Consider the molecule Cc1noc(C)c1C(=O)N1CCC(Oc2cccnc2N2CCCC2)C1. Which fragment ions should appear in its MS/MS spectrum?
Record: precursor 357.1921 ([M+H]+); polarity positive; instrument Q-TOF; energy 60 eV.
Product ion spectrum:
[70.0654 6 <C4H8N+>, 82.0290 73 <C4H4NO+>, 93.0451 3 <C5H5N2+>, 94.0287 7 <C5H4NO+>, 95.0367 5, 96.0445 5 <C5H6NO+>, 109.0525 3, 111.0557 12 <C5H7N2O+>, 121.0400 7 <C6H5N2O+>, 122.0607 3 <C7H8NO+>, 123.0558 100 <C6H7N2O+>, 124.0401 11 <C6H6NO2+>, 135.0557 9 <C7H7N2O+>, 137.0710 4 <C7H9N2O+>, 163.0871 45 <C9H11N2O+>, 165.1028 46 <C9H13N2O+>]
